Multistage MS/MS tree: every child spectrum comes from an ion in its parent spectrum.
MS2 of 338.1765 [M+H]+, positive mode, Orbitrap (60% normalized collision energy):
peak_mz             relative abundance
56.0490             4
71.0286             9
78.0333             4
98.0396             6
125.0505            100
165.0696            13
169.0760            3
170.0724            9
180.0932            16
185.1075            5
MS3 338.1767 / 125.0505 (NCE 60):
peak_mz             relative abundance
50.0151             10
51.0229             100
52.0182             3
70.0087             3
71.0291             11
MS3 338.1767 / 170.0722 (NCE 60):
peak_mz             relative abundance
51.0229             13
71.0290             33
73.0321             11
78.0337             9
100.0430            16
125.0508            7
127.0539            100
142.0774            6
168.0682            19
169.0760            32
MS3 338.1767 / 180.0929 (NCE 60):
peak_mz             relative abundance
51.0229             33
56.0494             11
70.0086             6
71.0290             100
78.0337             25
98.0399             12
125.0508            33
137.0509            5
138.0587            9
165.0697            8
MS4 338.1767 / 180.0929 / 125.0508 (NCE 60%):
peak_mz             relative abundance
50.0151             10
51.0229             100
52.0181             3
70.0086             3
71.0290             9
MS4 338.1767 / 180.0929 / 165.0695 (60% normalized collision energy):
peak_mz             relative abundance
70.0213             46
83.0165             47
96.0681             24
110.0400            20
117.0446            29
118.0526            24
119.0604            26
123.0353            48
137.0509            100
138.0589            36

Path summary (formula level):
C19H21FN5+, minus C13H15N3 gives C6H6FN2+
C19H21FN5+, minus C9H13FN2 gives C10H8N3+
C19H21FN5+, minus C10H10N2 gives C9H11FN3+, minus C3H5N gives C6H6FN2+
C19H21FN5+, minus C10H10N2 gives C9H11FN3+, minus CH3 gives C8H8FN3+
Top-ranked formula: C19H20FN5. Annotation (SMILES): C1(c2nc3ccccc3n2C2CN(c3ncnc(CC)c3F)C2)CC1.
